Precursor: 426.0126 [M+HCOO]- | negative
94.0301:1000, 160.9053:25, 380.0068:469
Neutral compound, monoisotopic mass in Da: 381.0147. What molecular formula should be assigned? C15H16BrN3O2S. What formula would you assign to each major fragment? 380.0068 C15H15BrN3O2S-; 94.0301 C5H4NO-. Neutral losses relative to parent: CH2O2 (formic acid from the adduct) to 380.0068. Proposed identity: (3R)-N-[(4-bromothiophen-2-yl)methyl]-3-(pyridin-4-yloxy)pyrrolidine-1-carboxamide. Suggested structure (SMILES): O=C(NCc1cc(Br)cs1)N1CCC(Oc2ccncc2)C1. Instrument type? Bruker timsTOF Pro 2. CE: stepped 20/40/60 eV. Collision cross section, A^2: 193.9.
